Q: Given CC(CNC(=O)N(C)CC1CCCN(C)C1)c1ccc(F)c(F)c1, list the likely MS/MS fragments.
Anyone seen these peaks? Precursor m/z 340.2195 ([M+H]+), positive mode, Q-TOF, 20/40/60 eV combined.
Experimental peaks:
strong (>30%): 110.0968 [C7H12N+] 112.1125 [C7H14N+] 143.1548 [C8H19N2+] 340.2200 [C18H28F2N3O+]
medium (5-30%): 127.0361 [C7H5F2+]
weak (<5%): 84.0809 [C5H10N+] 94.0657 [C6H8N+] 95.0731 [C6H9N+] 98.0968 [C6H12N+] 169.1338 [C9H17N2O+]
CCS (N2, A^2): 170.1
